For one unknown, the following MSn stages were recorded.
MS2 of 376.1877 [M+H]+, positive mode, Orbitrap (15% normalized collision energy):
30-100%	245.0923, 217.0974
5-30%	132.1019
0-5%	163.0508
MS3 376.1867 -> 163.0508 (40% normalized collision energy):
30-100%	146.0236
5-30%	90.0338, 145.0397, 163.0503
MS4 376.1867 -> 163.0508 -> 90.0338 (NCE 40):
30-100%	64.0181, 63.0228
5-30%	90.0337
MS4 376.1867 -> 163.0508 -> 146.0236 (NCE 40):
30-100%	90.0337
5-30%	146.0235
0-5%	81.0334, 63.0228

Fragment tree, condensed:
C19H26N3O5+ -(C11H19NO3)-> C8H7N2O2+ -(H3N)-> C8H4NO2+
So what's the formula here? C19H25N3O5. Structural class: Organic acids and derivatives > Carboxylic acids and derivatives. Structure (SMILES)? CC(C)C(C(=O)NC(CC(C)C)C(=O)O)n1c(=O)[nH]c2ccccc2c1=O. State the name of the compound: EiM07-17670.
